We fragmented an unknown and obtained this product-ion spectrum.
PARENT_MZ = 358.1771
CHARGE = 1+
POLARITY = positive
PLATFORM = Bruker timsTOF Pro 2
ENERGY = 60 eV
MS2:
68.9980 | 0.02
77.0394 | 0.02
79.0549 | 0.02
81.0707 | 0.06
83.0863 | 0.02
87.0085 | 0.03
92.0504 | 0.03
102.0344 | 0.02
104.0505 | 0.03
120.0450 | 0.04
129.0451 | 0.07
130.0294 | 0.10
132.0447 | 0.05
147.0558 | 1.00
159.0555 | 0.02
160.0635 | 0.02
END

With [M+H]+ as the ion type, we get M = 358.1771 - 1.0073 = 357.1698.
Got 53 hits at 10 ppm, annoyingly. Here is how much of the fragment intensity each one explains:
C19H23N3O4 +2.7 ppm, 100%
C13H24N7O3P +5.6 ppm, 100%
C12H20FN9O3 +7.0 ppm, 100%
Coverage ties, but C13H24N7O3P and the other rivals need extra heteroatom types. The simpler C19H23N3O4 is right (+2.7 ppm; RDBE 10).
My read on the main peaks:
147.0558 C8H7N2O+, loss of C11H17NO3
130.0294 C8H4NO+, loss of C11H20N2O3
129.0451 C8H5N2+, loss of C11H19NO4
120.0450 C7H6NO+, loss of C12H18N2O3
81.0707 C6H9+, loss of C13H15N3O4
The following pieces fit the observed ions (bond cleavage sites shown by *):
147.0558 *c1nc2ccccc2c(=O)[nH]1
81.0707 *C(*)C1CCCC1
Output: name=2-cyclopentyl-2-{ethyl[(4-oxo-3,4-dihydroquinazolin-2-yl)methyl]carbamoyl}acetic acid; formula=C19H23N3O4; smiles=C1(C(C(=O)O)C(=O)N(CC)Cc2nc3ccccc3c(=O)[nH]2)CCCC1
